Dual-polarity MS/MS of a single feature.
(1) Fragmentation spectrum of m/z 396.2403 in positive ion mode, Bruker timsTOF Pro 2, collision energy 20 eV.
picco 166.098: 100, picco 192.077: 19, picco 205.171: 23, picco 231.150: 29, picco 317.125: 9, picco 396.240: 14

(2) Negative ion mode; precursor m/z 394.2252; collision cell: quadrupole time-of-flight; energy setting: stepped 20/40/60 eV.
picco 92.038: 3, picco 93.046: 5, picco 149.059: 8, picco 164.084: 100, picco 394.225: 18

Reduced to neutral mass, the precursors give 395.2330 from 396.2403 as [M+H]+, 395.2325 from 394.2252 as [M-H]-.
1. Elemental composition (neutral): C22H29N5O2
2. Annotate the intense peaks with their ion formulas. from the [M-H]- precursor, 164.084 C8H10N3O-, 93.046 C5H5N2-, 92.038 C5H4N2-
3. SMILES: CN(C)C(=O)c1cc(NC(=O)NCC2CCCN(Cc3ccccc3)C2)ccn1
